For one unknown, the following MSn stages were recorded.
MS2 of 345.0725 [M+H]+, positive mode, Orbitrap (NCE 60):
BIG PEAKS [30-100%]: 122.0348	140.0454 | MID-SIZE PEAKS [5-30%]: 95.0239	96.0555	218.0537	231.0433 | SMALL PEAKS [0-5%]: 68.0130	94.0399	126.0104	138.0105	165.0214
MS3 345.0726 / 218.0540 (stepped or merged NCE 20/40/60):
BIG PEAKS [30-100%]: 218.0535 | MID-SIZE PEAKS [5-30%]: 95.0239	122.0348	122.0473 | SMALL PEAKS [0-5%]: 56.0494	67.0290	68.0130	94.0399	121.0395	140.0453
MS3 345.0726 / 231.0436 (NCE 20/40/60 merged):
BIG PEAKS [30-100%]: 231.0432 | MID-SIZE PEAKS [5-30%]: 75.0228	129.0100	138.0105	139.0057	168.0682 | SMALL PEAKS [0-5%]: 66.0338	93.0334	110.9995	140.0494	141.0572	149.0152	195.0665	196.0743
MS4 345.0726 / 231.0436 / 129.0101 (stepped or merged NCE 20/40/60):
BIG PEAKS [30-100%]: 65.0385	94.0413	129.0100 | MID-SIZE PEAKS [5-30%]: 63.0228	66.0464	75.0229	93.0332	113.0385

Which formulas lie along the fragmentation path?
C14H13ClF3N4O+, minus C3H5F3O gives C11H8ClN4+
Q: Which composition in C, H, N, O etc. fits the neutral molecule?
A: C14H12ClF3N4O
Q: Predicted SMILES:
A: O=C(Nc1ccc(Cl)cc1)c1cnn2c1NCCC2C(F)(F)F
Q: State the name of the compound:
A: N-(4-chlorophenyl)-7-(trifluoromethyl)-4H,5H,6H,7H-pyrazolo[1,5-a]pyrimidine-3-carboxamide
